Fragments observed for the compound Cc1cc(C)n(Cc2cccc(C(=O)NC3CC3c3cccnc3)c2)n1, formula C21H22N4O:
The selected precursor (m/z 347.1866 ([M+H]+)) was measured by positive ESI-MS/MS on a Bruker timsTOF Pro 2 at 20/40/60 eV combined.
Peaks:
89.0394:9
90.0469:15
91.0545:25
92.0497:7
109.0767:7
117.0577:5
118.0414:7
118.0652:9
119.0495:16
170.0835:5
180.0809:8
185.1082:19
208.0768:9
213.1025:100
251.1182:24
347.1868:91
CCS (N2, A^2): 178.3
